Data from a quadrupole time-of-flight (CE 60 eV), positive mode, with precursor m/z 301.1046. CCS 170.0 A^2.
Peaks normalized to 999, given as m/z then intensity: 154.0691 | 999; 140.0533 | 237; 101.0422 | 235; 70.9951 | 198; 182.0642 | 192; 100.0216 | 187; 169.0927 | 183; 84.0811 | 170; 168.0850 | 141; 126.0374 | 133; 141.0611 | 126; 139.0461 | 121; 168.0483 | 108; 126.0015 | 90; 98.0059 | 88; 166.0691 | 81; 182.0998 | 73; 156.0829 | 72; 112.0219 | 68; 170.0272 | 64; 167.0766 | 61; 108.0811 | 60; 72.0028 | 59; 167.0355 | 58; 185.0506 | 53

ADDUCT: [M+H]+
FORMULA: C13H20N2O2S2
FRAGMENTS: 182.0642 C9H12NOS+, 168.0483 C8H10NOS+, 154.0691 C8H12NS+, 141.0611 C7H11NS+, 140.0533 C7H10NS+, 139.0461 C7H9NS+, 100.0216 C4H6NS+, 70.9951 C3H3S+
SMILES: Cc1nc(C(C)(C)C)sc1C(=O)N1CCS(=O)CC1
